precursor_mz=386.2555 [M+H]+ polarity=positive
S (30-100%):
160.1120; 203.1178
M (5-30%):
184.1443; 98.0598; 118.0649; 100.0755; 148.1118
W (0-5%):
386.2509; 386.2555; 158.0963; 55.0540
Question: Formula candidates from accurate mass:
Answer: C21H31N5O2 (+1.2 ppm), C21H39NOS2 (+2.4 ppm), C13H35N7O4S (+2.9 ppm), C20H36ClN3O2 (-3.6 ppm); 16 CHNOPSFCl formulas within 5 ppm
Question: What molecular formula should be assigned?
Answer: C21H31N5O2
Question: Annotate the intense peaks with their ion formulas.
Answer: 203.1178 C12H15N2O+, 184.1443 C9H18N3O+, 160.1120 C11H14N+, 118.0649 C8H8N+, 98.0598 C5H8NO+
Question: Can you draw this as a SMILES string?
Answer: O=C(NCc1ccccc1N1CCCC1)N1CCN(C(=O)N2CCCC2)CC1
Question: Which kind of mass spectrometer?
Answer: Orbitrap ID-X
Question: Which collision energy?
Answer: NCE 20/30/60 merged
